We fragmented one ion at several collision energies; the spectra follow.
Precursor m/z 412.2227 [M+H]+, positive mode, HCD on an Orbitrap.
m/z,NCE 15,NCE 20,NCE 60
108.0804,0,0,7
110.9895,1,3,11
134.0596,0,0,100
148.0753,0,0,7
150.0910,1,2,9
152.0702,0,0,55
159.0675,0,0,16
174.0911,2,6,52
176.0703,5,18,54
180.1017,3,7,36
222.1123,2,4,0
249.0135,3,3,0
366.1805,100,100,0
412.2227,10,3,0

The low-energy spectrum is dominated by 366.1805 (C21H24N3O3+), the high-energy spectrum by 134.0596 (C8H8NO+).
Formula: C23H29N3O4
Class: Organoheterocyclic compounds / Indoles and derivatives
Name: ETHYL 5-(2-{[2-(5-METHOXY-1H-INDOL-3-YL)ETHYL]CARBAMOYL}ETHYL)-2,4-DIMETHYL-1H-PYRROLE-3-CARBOXYLATE
Smiles: CCOC(=O)c1c(C)[nH]c(CCC(=O)NCCc2c[nH]c3ccc(OC)cc23)c1C
